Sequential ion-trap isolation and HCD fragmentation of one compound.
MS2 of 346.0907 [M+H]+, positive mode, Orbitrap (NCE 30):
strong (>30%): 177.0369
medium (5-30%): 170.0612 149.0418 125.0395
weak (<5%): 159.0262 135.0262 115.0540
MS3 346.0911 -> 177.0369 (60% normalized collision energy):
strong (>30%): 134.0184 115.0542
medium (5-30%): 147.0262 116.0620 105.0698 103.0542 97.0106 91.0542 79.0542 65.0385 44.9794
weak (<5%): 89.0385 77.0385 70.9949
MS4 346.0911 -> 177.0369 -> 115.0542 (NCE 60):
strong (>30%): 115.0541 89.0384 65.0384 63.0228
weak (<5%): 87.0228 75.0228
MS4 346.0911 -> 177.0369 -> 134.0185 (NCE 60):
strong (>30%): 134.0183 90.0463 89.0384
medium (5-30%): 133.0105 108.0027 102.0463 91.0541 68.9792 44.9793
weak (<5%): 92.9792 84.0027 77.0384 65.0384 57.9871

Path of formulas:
C18H17FNO3S+ -(C8H8FNO2)-> C10H9OS+ -(CH2OS)-> C9H7+
C18H17FNO3S+ -(C8H8FNO2)-> C10H9OS+ -(C2H3O)-> C8H6S+
{"formula": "C18H16FNO3S", "smiles": "O=C(COc1ccccc1F)NCCc1ccc(-c2ccoc2)s1"}
